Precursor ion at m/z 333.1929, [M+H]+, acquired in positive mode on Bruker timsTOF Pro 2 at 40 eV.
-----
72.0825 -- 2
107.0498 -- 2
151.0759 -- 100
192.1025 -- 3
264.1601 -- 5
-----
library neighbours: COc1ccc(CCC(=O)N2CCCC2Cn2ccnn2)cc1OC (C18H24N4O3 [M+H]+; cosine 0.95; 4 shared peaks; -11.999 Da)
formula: C17H24N4O3
fragments: 264.1601 C15H22NO3+, 151.0759 C9H11O2+
smiles: COc1ccc(CCC(=O)NC(C)C(C)n2cncn2)cc1OC
